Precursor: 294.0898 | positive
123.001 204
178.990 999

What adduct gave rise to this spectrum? [M+H]+
What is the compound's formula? C15H16ClNO3
Q: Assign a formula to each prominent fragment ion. 178.990 C9H4ClO2+, 123.001 C7H4Cl+
Assigned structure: CC1(C)CN(C(=O)c2oc3ccccc3c2Cl)CC1O
MS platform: Bruker timsTOF Pro 2
Collision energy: 40 eV
CCS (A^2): 164.0
